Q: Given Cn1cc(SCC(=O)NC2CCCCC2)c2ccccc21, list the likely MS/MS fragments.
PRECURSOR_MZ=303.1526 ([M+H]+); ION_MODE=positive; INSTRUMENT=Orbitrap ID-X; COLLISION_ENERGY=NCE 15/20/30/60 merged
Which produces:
55.054:6[C4H7+] 60.044:9[C2H6NO+] 83.085:9[C6H11+] 100.112:61[C6H14N+] 105.070:5 118.065:5[C8H8N+] 131.073:4[C9H9N+] 132.081:3[C9H10N+] 133.064:32 133.076:5 162.037:100[C9H8NS+] 176.053:3[C10H10NS+] 204.048:4[C11H10NOS+] 221.074:10[C11H13N2OS+] 258.095:27[C15H16NOS+] 303.152:66[C17H23N2OS+]
